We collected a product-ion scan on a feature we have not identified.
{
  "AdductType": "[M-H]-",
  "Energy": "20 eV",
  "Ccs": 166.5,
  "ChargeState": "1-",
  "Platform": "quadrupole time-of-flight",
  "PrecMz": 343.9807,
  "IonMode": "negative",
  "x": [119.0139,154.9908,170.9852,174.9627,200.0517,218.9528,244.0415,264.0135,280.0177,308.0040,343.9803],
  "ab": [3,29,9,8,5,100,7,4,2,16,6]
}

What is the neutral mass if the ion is [M-H]-? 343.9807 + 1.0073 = 344.9880 Da.
The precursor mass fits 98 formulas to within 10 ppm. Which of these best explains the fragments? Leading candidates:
C10H10ClF2NO6S -1.6 ppm, 100%
C13H9ClFNO5S +1.7 ppm, 100%
C11H11ClF3NO2S2 +2.3 ppm, 100%
C8H13Cl2N5O2S2 -2.3 ppm, 100%
C8H10Cl2FN5O3S +4.2 ppm, 100%
Fragments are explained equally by C13H9ClFNO5S and C8H13Cl2N5O2S2; identified formula C13H9ClFNO5S (+1.7 ppm, RDBE 9).
Explained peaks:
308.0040 C13H7FNO5S-, loss of hydrogen chloride (ClH)
264.0135 C12H7FNO3S-, loss of CHClO2
218.9528 C7H4ClO4S-, loss of C6H4FNO
174.9627 C6H4ClO2S-, loss of C7H4FNO3
154.9908 C7H4ClO2-, loss of C6H4FNO3S
119.0139 C7H3O2-, loss of C6H5ClFNO3S
Pieces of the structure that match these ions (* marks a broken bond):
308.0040 *c1cc(C(=O)O)ccc1S(=O)(=O)Nc1c(O)cccc1F
264.0135 *c1ccc(S(=O)(=O)Nc2c(O)cccc2F)c(*)c1
218.9528 *S(=O)(=O)c1ccc(C(=O)O)cc1Cl
174.9627 *c1ccc(S(*)(=O)=O)c(Cl)c1
Final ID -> O=C(O)c1ccc(S(=O)(=O)Nc2c(O)cccc2F)c(Cl)c1 | C13H9ClFNO5S
